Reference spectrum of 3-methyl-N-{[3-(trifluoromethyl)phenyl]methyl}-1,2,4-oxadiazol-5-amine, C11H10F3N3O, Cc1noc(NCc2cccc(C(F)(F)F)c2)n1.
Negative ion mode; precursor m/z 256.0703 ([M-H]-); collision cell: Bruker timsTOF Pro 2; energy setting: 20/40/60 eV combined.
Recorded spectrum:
strong (>30%): 159.0427 [C8H6F3-] 256.0704 [C11H9F3N3O-]
medium (5-30%): 97.0284 145.0268 [C7H4F3-] 199.0483 215.0437
weak (<5%): 200.0323
